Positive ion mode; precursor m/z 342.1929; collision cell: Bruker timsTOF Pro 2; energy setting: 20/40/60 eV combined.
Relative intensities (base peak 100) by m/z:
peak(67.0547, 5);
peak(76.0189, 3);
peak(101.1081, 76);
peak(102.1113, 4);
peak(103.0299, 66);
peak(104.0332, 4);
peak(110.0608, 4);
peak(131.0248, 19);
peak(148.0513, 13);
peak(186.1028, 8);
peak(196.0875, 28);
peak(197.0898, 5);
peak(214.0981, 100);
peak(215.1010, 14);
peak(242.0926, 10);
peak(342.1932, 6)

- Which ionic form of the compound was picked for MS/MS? [M+H]+
- Precursor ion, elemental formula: C18H24N5O2+
- Annotate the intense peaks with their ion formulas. 214.0981 C12H12N3O+, 103.0299 C6H3N2+, 101.1081 C5H13N2+
- Which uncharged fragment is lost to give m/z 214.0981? C6H12N2O
- Formula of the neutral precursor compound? C18H23N5O2
- Rings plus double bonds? 10
- Substructures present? amide, tertiary amine, nitrile, pyridine, piperazine
- Structure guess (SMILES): N1(C(=O)C2(NC(=O)c3ccc(C#N)cn3)CCCC2)CCN(C)CC1
- Name: 5-cyano-N-[1-(4-methylpiperazine-1-carbonyl)cyclopentyl]pyridine-2-carboxamide
